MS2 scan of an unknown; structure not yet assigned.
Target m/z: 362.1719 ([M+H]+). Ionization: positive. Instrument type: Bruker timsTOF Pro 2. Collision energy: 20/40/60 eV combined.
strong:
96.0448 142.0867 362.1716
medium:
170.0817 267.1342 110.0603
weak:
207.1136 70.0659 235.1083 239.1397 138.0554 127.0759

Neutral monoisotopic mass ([M+H]+): 362.1719 - 1.0073 = 361.1646 Da
Exam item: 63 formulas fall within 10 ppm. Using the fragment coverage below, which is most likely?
C11H23N9O3S +0.5 ppm, 98%
C18H23N3O5 +2.4 ppm, 98%
C12H24N7O4P +5.2 ppm, 98%
Tie-break: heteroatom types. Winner C18H23N3O5 (+2.4 ppm, RDBE 9); runner-up C11H23N9O3S needs more element kinds.
Reading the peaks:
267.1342 C13H19N2O4+, loss of C5H5NO
207.1136 C11H15N2O2+, loss of C7H9NO3
170.0817 C8H12NO3+, loss of C10H12N2O2
142.0867 C7H12NO2+, loss of C11H12N2O3
110.0603 C6H8NO+, loss of C12H16N2O4
96.0448 C5H6NO+, loss of C13H18N2O4
70.0659 C4H8N+, loss of C14H16N2O5; pyrrolinium (proline/pyrrolidine immonium)
Output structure COC(=O)C1CCN(C(=O)C(=O)N2CCC(Oc3ccncc3)C2)CC1, formula C18H23N3O5.
